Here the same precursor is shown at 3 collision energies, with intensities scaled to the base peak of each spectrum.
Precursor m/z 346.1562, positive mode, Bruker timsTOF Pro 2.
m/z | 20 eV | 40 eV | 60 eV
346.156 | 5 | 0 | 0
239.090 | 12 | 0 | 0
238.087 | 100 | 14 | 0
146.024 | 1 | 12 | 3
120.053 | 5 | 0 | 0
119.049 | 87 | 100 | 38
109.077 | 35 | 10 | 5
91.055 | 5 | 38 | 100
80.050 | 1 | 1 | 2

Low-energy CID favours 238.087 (C15H12NO2+), whereas high-energy CID favours 91.055 (C7H7+).
{"adduct": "[M+H]+", "formula": "C21H19N3O2", "name": "2-methyl-N-(2-{[(pyridin-3-yl)methyl]carbamoyl}phenyl)benzamide", "smiles": "C(NC(=O)c1ccccc1NC(=O)c1ccccc1C)c1cccnc1"}
